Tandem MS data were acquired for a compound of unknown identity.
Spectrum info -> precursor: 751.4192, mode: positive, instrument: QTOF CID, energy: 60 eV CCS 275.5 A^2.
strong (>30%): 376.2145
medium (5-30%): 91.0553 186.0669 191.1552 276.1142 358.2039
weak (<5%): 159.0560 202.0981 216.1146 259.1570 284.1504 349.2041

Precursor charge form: [2M+H]+
Calculate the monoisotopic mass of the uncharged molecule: 375.2059
Diagnostic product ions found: 91.0553 = benzyl/tropylium
Write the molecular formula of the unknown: C22H25N5O
Structure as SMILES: Cc1ccc(-n2cnnc2)c(C(=O)N2CCN(Cc3ccccc3)C(C)C2)c1
Compound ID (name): 1-benzyl-2-methyl-4-[5-methyl-2-(4H-1,2,4-triazol-4-yl)benzoyl]piperazine
